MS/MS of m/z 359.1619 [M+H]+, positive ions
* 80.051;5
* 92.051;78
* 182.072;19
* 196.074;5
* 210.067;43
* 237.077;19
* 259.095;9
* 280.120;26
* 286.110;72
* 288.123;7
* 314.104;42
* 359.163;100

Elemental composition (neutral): C20H18N6O. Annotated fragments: 314.104 C18H12N5O+; 288.123 C17H14N5+; 286.110 C17H12N5+; 280.120 C15H14N5O+; 237.077 C13H9N4O+; 92.051 C6H6N+; 80.051 C5H6N+. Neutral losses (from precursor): C2H7N (dimethylamine or ethylamine) to 314.104. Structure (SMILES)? CN(C)C(=O)c1cc(-c2cccnc2)nc2c1cnn2Cc1cccnc1. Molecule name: N,N-dimethyl-6-(pyridin-3-yl)-1-[(pyridin-3-yl)methyl]-1H-pyrazolo[3,4-b]pyridine-4-carboxamide. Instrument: Bruker timsTOF Pro 2. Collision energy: 40 eV. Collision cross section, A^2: 191.5.
